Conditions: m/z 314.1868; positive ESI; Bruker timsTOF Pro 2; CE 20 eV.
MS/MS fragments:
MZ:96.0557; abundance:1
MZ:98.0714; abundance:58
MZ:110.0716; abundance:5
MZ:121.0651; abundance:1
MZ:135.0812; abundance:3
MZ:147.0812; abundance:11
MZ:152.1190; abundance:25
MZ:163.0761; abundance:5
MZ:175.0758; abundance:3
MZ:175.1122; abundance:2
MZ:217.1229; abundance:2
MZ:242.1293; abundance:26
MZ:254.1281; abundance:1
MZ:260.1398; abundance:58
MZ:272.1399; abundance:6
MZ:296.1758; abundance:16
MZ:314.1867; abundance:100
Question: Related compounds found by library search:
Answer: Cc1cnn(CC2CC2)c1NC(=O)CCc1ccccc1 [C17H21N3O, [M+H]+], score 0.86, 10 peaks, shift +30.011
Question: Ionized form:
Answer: [M+H]+
Question: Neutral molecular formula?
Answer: C18H23N3O2
Question: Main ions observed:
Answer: 296.1758 C18H22N3O+; 260.1398 C14H18N3O2+; 242.1293 C14H16N3O+; 152.1190 C8H14N3+; 98.0714 C4H8N3+
Question: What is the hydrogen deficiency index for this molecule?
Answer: 9
Question: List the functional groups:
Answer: amide; methoxy; benzene ring; pyrazole
Question: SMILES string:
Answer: COc1cccc(CCC(=O)Nc2c(C)cnn2CC2CC2)c1
